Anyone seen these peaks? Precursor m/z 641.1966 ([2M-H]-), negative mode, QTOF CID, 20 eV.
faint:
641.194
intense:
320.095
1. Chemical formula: C16H16FNO5
